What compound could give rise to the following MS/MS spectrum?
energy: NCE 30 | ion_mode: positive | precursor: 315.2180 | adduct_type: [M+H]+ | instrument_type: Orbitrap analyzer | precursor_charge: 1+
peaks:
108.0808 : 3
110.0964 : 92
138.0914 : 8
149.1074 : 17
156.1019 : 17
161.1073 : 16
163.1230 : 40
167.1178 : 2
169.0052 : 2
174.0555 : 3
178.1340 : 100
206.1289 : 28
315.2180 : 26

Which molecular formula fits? C18H26N4O
Structure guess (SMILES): CN(C)c1nccc2c1CN(C(=O)C13CCCC1NCC3)CC2
